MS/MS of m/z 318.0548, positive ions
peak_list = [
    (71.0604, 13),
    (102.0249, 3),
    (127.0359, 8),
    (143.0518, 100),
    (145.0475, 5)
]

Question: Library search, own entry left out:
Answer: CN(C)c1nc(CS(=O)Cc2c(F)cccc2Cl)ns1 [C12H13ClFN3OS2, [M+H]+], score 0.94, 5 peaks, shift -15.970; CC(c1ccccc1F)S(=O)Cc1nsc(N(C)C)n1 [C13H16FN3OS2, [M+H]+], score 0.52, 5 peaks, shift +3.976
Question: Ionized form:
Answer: [M+H]+
Question: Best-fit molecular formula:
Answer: C12H13F2N3OS2
Question: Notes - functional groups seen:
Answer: benzene ring; aryl fluoride
Question: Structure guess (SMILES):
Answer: CN(C)c1nc(CS(=O)Cc2c(F)cccc2F)ns1
Question: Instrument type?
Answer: Bruker timsTOF Pro 2
Question: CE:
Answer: 40 eV
Question: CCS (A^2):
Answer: 159.8
